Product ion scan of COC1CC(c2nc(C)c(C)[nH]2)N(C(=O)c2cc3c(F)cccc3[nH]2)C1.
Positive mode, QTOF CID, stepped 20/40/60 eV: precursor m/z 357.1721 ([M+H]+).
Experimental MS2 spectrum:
97.0770;7
107.0302;6
123.0929;6
132.0693;4
134.0412;9
135.0928;4
147.0929;100
162.0363;28
164.1192;5
196.1457;4
325.1468;12
357.1731;50
CCS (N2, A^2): 191.0
